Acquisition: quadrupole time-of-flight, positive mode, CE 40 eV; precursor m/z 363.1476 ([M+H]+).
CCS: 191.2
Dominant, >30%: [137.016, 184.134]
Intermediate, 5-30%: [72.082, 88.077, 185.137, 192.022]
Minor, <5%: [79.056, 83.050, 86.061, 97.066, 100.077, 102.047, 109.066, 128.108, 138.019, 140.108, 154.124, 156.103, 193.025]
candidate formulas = C20H18F4N2 (-0.8 ppm), C19H23ClN2O3 (+1.7 ppm), C13H24ClN6O2P (+4.5 ppm), C13H23F4N2O3P (+5.7 ppm), C24H23ClO (-9.4 ppm); 96 CHNOPSFCl formulas within 10 ppm
formula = C19H23ClN2O3
rdbe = 9
groups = tertiary amine; benzene ring; aryl chloride
smiles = Clc1cccc(-c2cnc(CN3CCOCC4(CCOCC4)C3)o2)c1
